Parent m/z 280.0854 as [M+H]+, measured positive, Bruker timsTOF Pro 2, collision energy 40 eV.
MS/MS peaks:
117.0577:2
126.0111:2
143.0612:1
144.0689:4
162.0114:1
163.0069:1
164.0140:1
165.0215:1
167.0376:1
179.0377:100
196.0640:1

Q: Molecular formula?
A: C13H14ClN3O2
Q: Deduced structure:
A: Cn1c(CNC(=O)C2(O)CC2)nc2cc(Cl)ccc21
